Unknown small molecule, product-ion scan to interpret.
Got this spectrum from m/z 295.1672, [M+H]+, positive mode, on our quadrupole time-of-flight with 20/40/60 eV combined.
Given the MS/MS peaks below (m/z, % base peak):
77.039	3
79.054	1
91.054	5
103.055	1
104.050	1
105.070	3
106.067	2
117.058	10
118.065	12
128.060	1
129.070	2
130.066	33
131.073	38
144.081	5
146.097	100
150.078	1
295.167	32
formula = C16H18N6
smiles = Cc1cc(NC2Cc3ccccc3N(C)C2)n2ncnc2n1
